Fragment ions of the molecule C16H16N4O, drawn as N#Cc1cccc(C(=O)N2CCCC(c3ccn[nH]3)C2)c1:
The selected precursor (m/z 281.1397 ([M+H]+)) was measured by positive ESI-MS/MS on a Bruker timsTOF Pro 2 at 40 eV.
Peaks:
81.045  51 / 102.034  427 / 130.029  1000 / 135.092  53 / 150.103  56
